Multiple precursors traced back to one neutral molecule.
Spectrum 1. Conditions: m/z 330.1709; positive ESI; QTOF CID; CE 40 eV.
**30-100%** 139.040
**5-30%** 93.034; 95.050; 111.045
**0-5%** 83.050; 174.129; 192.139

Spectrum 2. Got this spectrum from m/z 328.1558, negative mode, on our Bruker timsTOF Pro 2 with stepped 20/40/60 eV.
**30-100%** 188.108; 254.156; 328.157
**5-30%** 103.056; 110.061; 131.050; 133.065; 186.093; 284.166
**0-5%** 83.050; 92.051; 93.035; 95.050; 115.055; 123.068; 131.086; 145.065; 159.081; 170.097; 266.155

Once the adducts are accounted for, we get 329.1636 from 330.1709 as [M+H]+; 329.1631 from 328.1558 as [M-H]-.
formula	C19H23NO4
fragments	from the [M+H]+ precursor, 192.139 C12H18NO+, 139.040 C7H7O3+, 111.045 C6H7O2+, 95.050 C6H7O+, 93.034 C6H5O+
smiles	Cc1cc(CN2CCC(c3ccccc3)C(CO)C2)oc1C(=O)O
